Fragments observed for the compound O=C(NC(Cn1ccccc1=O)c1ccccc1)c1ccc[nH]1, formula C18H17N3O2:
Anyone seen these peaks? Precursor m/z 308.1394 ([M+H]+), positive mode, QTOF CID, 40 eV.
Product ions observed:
strong (>30%): 198.0920 [C13H12NO+] 94.0293 [C5H4NO+]
medium (5-30%): 120.0815 [C8H10N+] 96.0450 [C5H6NO+] 103.0550 [C8H7+]
weak (<5%): 78.0349 [C5H4N+]
Collision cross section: 170.0
